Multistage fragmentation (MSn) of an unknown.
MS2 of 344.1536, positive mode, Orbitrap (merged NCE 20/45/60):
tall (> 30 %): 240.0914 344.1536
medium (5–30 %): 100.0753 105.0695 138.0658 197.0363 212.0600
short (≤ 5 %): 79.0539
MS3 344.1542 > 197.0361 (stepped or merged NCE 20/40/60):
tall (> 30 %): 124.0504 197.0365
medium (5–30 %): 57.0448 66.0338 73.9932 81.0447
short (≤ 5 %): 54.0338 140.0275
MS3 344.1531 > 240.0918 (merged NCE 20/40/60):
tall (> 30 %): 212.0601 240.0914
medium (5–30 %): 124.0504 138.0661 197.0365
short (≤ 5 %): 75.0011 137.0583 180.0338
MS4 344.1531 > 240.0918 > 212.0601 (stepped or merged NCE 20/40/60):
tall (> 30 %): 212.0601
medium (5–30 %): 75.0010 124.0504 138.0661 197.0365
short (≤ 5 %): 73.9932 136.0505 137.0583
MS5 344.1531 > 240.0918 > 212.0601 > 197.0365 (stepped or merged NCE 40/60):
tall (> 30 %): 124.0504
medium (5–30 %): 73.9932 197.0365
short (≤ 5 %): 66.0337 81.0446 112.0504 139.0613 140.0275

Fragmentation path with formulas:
C17H22N5OS+ -(C8H8)-> C9H14N5OS+ -(C2H4)-> C7H10N5OS+ -(CH3)-> C6H7N5OS+
adduct: [M+H]+
formula: C17H21N5OS
smiles: n1(CC)c(SCCc2ccccc2)nnc1-c1cn(C)nc1OC
